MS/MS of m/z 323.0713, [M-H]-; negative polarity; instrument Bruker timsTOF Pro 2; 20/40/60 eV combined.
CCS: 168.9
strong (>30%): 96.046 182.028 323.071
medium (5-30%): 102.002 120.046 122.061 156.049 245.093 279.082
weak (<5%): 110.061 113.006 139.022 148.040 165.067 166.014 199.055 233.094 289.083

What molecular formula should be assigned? C14H16N2O5S. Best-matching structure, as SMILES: CC12CCC(=O)N1C(C(=O)NCc1ccc(C(=O)O)o1)CS2. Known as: 5-[({7a-methyl-5-oxo-hexahydropyrrolo[2,1-b][1,3]thiazol-3-yl}formamido)methyl]furan-2-carboxylic acid.
